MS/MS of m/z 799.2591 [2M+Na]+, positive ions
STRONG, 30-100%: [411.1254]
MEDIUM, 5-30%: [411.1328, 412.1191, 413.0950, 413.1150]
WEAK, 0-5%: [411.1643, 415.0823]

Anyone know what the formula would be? C22H20N4OS
MS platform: Bruker timsTOF Pro 2
Which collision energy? 20 eV
Collision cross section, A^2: 270.9
